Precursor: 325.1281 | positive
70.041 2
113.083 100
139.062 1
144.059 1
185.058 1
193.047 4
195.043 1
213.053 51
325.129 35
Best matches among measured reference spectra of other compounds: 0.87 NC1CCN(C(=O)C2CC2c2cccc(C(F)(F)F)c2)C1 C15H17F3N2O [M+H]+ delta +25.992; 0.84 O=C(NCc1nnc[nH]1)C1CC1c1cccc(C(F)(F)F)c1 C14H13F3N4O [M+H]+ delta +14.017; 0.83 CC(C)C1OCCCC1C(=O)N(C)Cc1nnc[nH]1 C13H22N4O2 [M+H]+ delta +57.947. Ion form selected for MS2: [M+H]+. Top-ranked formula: C15H15F3N4O. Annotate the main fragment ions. 213.053 C11H8F3O+; 193.047 C11H7F2O+; 113.083 C4H9N4+. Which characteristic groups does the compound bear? amide; benzene ring; trifluoromethyl. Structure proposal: CN(Cc1nnc[nH]1)C(=O)C1CC1c1cccc(C(F)(F)F)c1. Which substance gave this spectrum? N-methyl-N-[(4H-1,2,4-triazol-3-yl)methyl]-2-[3-(trifluoromethyl)phenyl]cyclopropane-1-carboxamide. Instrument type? Bruker timsTOF Pro 2. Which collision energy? 20 eV. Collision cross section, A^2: 179.6.
